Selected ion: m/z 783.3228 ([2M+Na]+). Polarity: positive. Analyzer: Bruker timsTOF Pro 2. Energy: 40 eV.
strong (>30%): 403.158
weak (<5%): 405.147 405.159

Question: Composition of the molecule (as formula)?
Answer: C21H24N4OS
